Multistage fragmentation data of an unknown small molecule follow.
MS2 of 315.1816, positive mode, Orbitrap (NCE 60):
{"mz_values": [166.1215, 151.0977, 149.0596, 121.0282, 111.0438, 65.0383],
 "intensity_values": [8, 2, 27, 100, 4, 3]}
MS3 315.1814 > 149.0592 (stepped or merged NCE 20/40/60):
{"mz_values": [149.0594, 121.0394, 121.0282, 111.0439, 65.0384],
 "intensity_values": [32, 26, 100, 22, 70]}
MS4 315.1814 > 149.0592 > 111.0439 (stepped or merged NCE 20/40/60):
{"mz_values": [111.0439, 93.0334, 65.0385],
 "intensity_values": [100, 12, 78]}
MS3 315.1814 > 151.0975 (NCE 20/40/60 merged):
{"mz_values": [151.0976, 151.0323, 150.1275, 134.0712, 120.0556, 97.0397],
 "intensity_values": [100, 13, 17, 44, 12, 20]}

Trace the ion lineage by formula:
C17H23N4O2+ -(C8H14N4)-> C9H9O2+ -(C3H2)-> C6H7O2+
C17H23N4O2+ -(C10H12O2)-> C7H11N4+
ADDUCT	[M+H]+
FORMULA	C17H22N4O2
SMILES	CCOc1ccc(C(=O)NCc2cc(C)nc(N(C)C)n2)cc1
